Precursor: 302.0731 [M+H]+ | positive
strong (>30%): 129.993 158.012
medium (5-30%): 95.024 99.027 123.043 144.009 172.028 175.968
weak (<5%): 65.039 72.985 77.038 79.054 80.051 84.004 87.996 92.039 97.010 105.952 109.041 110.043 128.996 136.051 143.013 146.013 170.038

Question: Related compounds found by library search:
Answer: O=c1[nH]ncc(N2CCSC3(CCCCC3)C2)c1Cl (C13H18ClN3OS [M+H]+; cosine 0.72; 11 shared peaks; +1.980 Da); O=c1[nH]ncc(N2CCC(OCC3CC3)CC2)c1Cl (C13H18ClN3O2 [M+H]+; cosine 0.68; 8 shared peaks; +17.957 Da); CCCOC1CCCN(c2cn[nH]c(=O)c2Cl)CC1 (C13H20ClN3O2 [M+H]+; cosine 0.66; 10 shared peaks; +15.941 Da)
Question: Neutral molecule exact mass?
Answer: 301.0652
Question: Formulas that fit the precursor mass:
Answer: C12H13ClF5N (+0.5 ppm), C12H16ClN3O2S (+2.2 ppm), C10H12F5N3S (-4.6 ppm), C8H14F2N3O5P (+6.3 ppm), C9H11F4N3O4 (-9.1 ppm); 51 CHNOPSFCl formulas within 10 ppm
Question: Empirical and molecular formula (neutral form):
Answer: C12H16ClN3O2S
Question: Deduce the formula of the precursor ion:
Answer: C12H17ClN3O2S+
Question: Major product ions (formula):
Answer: 172.028 C6H7ClN3O+; 158.012 C5H5ClN3O+; 146.013 C4H5ClN3O+; 136.051 C6H6N3O+; 129.993 C4H3ClN2O+; 99.027 C5H7S+; 95.024 C4H3N2O+
Question: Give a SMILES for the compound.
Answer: [nH]1ncc(N2CCSC3(CCOCC3)C2)c(Cl)c1=O
Question: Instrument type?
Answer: Bruker timsTOF Pro 2
Question: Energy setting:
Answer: 60 eV
Question: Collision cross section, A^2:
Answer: 255.2
